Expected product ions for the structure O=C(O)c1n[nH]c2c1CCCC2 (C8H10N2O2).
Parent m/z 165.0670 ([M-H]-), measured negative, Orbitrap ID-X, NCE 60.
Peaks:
40.019; 50 / 52.019; 88 / 65.014; 7 / 66.034; 34 / 78.034; 19 / 79.030; 5 / 93.045; 12 / 117.045; 30 / 119.061; 100 / 121.077; 31
